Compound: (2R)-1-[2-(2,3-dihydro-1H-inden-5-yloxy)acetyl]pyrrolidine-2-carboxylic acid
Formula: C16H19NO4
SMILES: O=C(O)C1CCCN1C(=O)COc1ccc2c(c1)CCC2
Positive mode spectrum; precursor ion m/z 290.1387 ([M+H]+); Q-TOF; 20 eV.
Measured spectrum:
244.1338;100, 216.1387;96, 290.1394;74, 147.0806;64, 128.0710;47, 70.0653;22, 116.0708;15, 156.0662;8, 157.0737;6, 100.0760;6, 119.0857;5, 175.0757;2
